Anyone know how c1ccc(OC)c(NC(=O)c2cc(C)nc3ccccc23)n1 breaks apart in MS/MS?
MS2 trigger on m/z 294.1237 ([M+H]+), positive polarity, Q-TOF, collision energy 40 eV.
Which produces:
78.0340:107 101.0389:36 115.0546:119 116.0517:56 140.0497:43 142.0655:999 144.0809:308 151.0508:40 170.0606:132 234.1028:81 250.0982:153 251.1042:102 266.1289:47 276.1119:22
Collision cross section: 169.2
